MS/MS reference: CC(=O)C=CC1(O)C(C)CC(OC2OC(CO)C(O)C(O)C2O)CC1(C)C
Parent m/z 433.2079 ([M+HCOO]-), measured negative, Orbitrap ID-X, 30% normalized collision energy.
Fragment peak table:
44.9978 ... 100
89.0241 ... 6
59.0135 ... 4
101.0240 ... 3
71.0136 ... 2
119.0348 ... 2
113.0241 ... 2
